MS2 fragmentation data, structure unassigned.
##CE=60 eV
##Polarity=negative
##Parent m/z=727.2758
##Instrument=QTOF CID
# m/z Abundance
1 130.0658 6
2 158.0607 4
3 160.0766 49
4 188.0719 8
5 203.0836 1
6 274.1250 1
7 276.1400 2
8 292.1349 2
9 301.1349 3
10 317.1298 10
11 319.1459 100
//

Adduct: [2M-H]-
Formula: C21H20N2O4
Smiles: O=C1CCCc2cc(C(=O)N3CCc4ccccc4C3C(=O)O)ccc2N1
